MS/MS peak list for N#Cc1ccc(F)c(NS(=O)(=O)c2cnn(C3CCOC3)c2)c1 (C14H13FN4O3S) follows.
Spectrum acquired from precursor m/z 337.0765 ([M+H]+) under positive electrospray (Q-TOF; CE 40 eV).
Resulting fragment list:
msms = [(136.0435, 100), (130.9922, 59), (138.0798, 46), (267.0356, 44), (120.0688, 12), (110.0476, 11), (71.0505, 11), (160.0748, 9), (135.0359, 9), (108.0701, 7), (176.0726, 6), (81.0463, 6)]
